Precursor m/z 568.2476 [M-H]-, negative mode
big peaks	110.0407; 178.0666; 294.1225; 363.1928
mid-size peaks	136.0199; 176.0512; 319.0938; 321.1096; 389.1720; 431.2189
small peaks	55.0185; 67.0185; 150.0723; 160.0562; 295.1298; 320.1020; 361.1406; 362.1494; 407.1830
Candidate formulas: C31H32FN7O3 (-0.3 ppm), C39H36FNS (-0.7 ppm), C21H43Cl2F2N5O6 (-1.7 ppm), C21H38F2N7O7P (+1.8 ppm); 194 CHNOPSFCl formulas within 5 ppm
Elemental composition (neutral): C31H32FN7O3
Fragment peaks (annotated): 431.2189 C24H27N6O2-, 363.1928 C20H23N6O-, 321.1096 C16H13N6O2-, 295.1298 C15H15N6O-, 176.0512 C10H7FNO-, 160.0562 C10H7FN-, 136.0199 C7H3FNO-, 110.0407 C6H5FN-
Structure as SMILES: CN(C)C(=O)c1cc2cnc(Nc3ccc(NC(=O)C4(C(=O)Nc5ccc(F)cc5)CC4)cc3)nc2n1C1CCCC1
Assigned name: CDK9-IN-8
Instrument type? Orbitrap ID-X
Energy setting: 45% (normalized)
